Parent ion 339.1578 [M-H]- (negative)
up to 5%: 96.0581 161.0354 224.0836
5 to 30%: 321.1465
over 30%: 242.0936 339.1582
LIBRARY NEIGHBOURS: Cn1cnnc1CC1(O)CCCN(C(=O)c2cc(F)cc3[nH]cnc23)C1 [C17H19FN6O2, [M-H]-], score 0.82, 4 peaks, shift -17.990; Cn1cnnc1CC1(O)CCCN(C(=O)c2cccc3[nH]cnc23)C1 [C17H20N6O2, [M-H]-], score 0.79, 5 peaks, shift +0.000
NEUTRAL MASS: 340.1648
CANDIDATE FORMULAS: C17H20N6O2 (+0.9 ppm), C14H26F2N2O3S (+5.5 ppm), C14H24N6O2S (-9.0 ppm); 48 CHNOPSFCl formulas within 10 ppm
FORMULA: C17H20N6O2
FRAGMENTS: 321.1465 C17H17N6O-, 242.0936 C13H12N3O2-, 96.0581 C4H6N3-
SMILES: c1ccc(C(=O)N2CCCC(O)(Cc3nncn3C)C2)c2[nH]ncc12
INSTRUMENT: Bruker timsTOF Pro 2
COLLISION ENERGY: 20 eV
CCS: 177.0
